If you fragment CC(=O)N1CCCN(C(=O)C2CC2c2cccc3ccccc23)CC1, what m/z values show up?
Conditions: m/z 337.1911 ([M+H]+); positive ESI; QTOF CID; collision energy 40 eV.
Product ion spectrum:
Product m/z = 177.0706, 167.0864, 195.0813, 100.0759, 143.1186, 101.1074
I(rel) = 999, 914, 497, 199, 130, 117
assignment = C14H9+, C13H11+, C14H11O+, C5H10NO+, C7H15N2O+, C5H13N2+
CCS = 178.2
